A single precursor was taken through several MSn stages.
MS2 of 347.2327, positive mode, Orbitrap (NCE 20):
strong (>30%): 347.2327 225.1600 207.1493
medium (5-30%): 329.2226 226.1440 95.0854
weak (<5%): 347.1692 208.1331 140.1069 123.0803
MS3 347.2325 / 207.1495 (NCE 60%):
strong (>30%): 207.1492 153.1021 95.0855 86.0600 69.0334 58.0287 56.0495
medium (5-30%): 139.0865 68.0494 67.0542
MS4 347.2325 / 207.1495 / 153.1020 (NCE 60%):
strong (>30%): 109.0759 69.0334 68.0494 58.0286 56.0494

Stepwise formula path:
C20H31N2O3+, minus C8H12O2 gives C12H19N2O+, minus C4H6 gives C8H13N2O+
Q: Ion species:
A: [M+H]+
Q: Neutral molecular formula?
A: C20H30N2O3
Q: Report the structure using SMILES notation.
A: O=C(NC1COCC1NC(=O)C1CCC=CCC1)C1CCC=CCC1
